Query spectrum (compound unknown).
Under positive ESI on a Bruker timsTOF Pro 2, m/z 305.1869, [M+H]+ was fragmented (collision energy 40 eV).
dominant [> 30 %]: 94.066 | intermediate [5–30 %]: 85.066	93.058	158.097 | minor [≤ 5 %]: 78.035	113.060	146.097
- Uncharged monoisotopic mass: 304.1787
- Best-matching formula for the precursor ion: C17H25N2O3+
- Fragment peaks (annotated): 158.097 C11H12N+; 94.066 C6H8N+; 93.058 C6H7N+; 85.066 C5H9O+
- What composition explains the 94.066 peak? C6H8N+
- Identify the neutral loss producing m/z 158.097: C6H13NO3
- Molecular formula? C17H24N2O3
- Index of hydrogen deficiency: 7
- Functional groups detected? amide, alcohol, pyridine, piperidine
- Structure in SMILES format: c1cc(CC2(O)CCN(C(=O)C3(C)CCOC3)CC2)ccn1
